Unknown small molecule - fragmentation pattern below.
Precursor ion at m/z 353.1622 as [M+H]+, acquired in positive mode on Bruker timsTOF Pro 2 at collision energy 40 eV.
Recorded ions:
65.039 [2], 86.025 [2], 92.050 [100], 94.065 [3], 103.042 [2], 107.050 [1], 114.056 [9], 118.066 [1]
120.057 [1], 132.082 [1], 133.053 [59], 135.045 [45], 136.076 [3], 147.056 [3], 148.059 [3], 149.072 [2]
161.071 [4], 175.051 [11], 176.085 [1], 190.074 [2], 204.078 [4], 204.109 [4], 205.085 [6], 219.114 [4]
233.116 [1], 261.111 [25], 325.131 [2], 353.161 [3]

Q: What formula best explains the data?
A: C19H20N4O3
Q: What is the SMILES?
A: C1CN(c2nnc(-c3ccc(OC)cc3)o2)CC1OCc1cccnc1
